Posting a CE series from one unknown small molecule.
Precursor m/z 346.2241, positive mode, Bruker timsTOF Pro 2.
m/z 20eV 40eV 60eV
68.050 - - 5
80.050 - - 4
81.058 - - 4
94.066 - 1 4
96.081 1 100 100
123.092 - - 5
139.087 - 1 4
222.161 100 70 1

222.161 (C12H20N3O+) rules the low-energy spectrum, and 96.081 (C6H10N+) rules the high-energy one.
ADDUCT: [M+H]+
FRAGMENTS: 222.161 C12H20N3O+, 96.081 C6H10N+
FORMULA: C18H27N5O2
SMILES: CC(C)(C)c1nc(CN2CCCCC2c2nnc(C3CCC3)o2)no1
NAME: 1-[(5-tert-butyl-1,2,4-oxadiazol-3-yl)methyl]-2-(5-cyclobutyl-1,3,4-oxadiazol-2-yl)piperidine
